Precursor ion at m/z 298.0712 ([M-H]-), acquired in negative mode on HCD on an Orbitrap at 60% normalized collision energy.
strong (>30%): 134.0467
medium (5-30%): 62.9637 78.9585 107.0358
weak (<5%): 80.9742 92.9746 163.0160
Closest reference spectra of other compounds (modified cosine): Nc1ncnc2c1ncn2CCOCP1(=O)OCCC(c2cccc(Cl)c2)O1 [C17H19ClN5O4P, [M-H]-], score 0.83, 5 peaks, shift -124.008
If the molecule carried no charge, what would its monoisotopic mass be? 299.0783
Which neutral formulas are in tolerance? C10H14N5O4P (+0.5 ppm), C11H22ClNO2S2 (+1.4 ppm), C9H10FN7O4 (+2.2 ppm), C9H18FN3O3S2 (+3.7 ppm), C10H18ClNO7 (+4.3 ppm); 20 CHNOPSFCl formulas within 5 ppm
Formula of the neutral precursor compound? C10H14N5O4P
Marker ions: 78.9585 = metaphosphate
What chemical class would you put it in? Purines and purine derivatives
Assigned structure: Nc1ncc2ncn(CC3(OCP(=O)(O)O)CC3)c2n1
What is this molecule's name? Besifovir
